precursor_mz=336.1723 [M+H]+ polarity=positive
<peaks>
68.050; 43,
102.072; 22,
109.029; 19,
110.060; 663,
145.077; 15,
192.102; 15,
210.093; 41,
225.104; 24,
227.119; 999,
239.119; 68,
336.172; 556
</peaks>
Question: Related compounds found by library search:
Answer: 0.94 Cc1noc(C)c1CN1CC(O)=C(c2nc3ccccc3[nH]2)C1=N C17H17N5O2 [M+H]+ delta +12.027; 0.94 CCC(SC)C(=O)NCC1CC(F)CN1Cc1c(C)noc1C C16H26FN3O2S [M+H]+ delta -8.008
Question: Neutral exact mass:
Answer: 335.1645
Question: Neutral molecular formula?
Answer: C17H22FN3O3
Question: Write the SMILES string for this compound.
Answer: C1(CNC(=O)c2ccoc2C)CC(F)CN1Cc1c(C)noc1C
Question: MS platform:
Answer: Bruker timsTOF Pro 2
Question: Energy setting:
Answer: 20 eV
Question: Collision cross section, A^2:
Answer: 176.1
